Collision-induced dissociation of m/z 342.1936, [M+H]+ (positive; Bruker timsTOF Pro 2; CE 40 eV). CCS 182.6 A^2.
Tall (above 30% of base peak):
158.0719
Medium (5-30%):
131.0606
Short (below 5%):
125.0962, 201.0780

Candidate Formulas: C18H23N5O2 (+3.4 ppm), C13H29FN3O4P (-4.8 ppm), C15H27ClF3N3 (+5.2 ppm); 31 CHNOPSFCl formulas within 10 ppm
Formula: C18H23N5O2
Groups: urea; pyridine; pyrazole
Smiles: CC1(C)C(NC(=O)NCc2cccnc2-n2cccn2)C2CCOC21
